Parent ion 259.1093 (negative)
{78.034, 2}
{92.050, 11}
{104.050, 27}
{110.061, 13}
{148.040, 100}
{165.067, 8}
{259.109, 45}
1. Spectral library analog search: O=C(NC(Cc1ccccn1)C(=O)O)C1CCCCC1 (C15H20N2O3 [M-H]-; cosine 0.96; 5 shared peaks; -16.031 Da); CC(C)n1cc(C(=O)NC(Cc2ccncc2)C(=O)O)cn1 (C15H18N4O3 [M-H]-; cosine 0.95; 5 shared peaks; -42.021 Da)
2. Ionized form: [M-H]-
3. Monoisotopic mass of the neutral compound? 260.1161
4. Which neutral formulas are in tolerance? C14H16N2O3 (+1.9 ppm), C11H17FN2O4 (-2.5 ppm), C11H20ClF3O (+4.2 ppm); 18 CHNOPSFCl formulas within 10 ppm
5. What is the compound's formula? C14H16N2O3
6. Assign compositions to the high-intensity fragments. 165.067 C8H9N2O2-; 148.040 C8H6NO2-; 110.061 C6H8NO-; 104.050 C7H6N-; 92.050 C6H6N-
7. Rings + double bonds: 8
8. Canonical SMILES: O=C(NC(Cc1ccncc1)C(=O)O)C1CC=CC1
9. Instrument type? Bruker timsTOF Pro 2
10. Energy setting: 20 eV
11. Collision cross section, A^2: 161.7
